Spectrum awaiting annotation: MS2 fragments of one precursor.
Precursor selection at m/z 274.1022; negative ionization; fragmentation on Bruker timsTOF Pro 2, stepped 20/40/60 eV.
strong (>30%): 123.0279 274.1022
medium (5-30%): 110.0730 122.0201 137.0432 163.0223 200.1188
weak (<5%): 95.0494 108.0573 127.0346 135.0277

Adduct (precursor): [M-H]-. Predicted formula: C14H17N3OS. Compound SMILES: Cc1cc(NC(=O)CSc2ccccc2C)n(C)n1.
